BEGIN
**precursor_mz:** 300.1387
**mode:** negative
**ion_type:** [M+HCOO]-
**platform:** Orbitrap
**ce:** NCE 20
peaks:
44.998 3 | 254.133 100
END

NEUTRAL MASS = 255.1405
CANDIDATE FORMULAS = C12H21N3OS (-0.1 ppm), C11H23ClFNO2 (+1.4 ppm), C10H23FNO3P (+2.1 ppm), C9H19F2N3O3 (+4.1 ppm), C9H22FN3O2S (-4.6 ppm)
FORMULA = C12H21N3OS
FRAGMENTS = 254.133 C12H20N3OS-
SMILES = CC(C)(C)c1nsc(NCC2(O)CCCC2)n1
